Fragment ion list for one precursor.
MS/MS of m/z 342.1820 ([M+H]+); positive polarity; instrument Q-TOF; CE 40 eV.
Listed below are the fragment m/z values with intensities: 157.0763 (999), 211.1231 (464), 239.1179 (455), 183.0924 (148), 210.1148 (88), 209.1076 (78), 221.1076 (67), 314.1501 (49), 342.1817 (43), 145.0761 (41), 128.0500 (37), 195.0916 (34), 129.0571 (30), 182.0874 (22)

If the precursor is [M+H]+, then M = 342.1820 - 1.0073 = 341.1747 Da.
41 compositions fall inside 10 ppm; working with C19H23N3O3 (+2.3 ppm; RDBE 10).
Major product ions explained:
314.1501 C17H20N3O3+, loss of ethylene (C2H4)
239.1179 C15H15N2O+, loss of C4H9NO2
221.1076 C15H13N2+, loss of C4H11NO3
211.1231 C14H15N2+, loss of C5H9NO3
209.1076 C14H13N2+, loss of C5H11NO3
183.0924 C12H11N2+, loss of C7H13NO3
157.0763 C10H9N2+, loss of C9H15NO3
145.0761 C9H9N2+, loss of C10H15NO3
128.0500 C9H6N+, loss of C10H18N2O3
Product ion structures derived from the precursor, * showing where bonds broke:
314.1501 *OC(=O)CNC(=O)C1CCN(c2ccc3ccccc3n2)CC1
239.1179 *C(=O)C1CCN(c2ccc3ccccc3n2)CC1
211.1231 *C1CCN(c2ccc3ccccc3n2)CC1
209.1076 *C1CCN(c2ccc3ccccc3n2)CC1
Assigned: ethyl 2-{[1-(quinolin-2-yl)piperidin-4-yl]formamido}acetate / C19H23N3O3 / CCOC(=O)CNC(=O)C1CCN(c2ccc3ccccc3n2)CC1
